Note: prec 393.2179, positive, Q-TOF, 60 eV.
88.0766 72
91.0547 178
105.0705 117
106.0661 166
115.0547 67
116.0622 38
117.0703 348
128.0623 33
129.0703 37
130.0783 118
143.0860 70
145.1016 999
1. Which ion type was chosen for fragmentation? [M+H]+
2. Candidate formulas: C15H30FN6O3P (+1.3 ppm), C24H28N2O3 (+1.6 ppm), C13H31ClF2N6O3 (-2.0 ppm), C18H33ClN2O5 (+7.2 ppm), C14H31F3N4O3S (+9.5 ppm); 64 CHNOPSFCl formulas within 10 ppm
3. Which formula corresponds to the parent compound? C24H28N2O3
4. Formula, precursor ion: C24H29N2O3+
5. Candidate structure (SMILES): c12ccccc1CCCC2(C)C(=O)Nc1ccc(CC(=O)N2CCOCC2)cc1
6. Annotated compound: 1-methyl-N-{4-[2-(morpholin-4-yl)-2-oxoethyl]phenyl}-1,2,3,4-tetrahydronaphthalene-1-carboxamide
